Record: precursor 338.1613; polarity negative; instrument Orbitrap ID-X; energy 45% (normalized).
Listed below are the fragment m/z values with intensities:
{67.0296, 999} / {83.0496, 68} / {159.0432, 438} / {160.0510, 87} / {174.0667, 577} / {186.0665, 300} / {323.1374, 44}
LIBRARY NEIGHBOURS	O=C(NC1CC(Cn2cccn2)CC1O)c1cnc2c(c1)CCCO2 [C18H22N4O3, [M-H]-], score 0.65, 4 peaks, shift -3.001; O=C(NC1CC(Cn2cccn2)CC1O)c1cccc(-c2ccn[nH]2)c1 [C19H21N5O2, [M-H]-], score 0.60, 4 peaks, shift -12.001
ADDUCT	[M-H]-
NEUTRAL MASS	339.1695
CANDIDATE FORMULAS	C15H25ClF3N3 (-1.0 ppm), C15H27F2NO3S (+1.8 ppm), C18H21N5O2 (-2.8 ppm); 17 CHNOPSFCl formulas within 5 ppm
FORMULA	C18H21N5O2
FRAGMENTS	174.0667 C9H8N3O-; 159.0432 C8H5N3O-; 67.0296 C3H3N2-
SMILES	COc1cccc2c(NC3CC(Cn4ccnc4)CC3O)ncnc12
